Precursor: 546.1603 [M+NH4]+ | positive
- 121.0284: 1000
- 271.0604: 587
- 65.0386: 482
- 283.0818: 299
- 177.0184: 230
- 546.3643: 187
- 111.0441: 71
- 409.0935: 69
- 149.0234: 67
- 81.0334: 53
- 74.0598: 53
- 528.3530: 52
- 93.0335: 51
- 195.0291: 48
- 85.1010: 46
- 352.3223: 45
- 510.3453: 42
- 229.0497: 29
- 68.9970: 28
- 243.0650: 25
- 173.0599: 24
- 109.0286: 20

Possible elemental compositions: C26H24O12 (-0.6 ppm), C28H18F2N4O5 (+3.7 ppm), C27H26ClFN2O4S (-4.0 ppm), C30H24O7S (+4.2 ppm), C28H24N4O3S2 (-4.7 ppm); 316 CHNOPSFCl formulas within 5 ppm
Proposed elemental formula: C26H24O12
Note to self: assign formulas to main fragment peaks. 283.0818 C13H15O7+, 271.0604 C15H11O5+, 177.0184 C9H5O4+, 121.0284 C7H5O2+, 65.0386 C5H5+
So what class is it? Carbohydrates and carbohydrate conjugates
Predicted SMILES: O=C(OC1C(c2c(O)cc(O)c(C(=O)c3ccc(O)cc3)c2O)OC(CO)C(O)C1O)c1ccc(O)cc1
MS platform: Orbitrap ID-X, MSn scans merged into one pseudo-MS2
Which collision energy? stepped or merged NCE 20/30/40/60
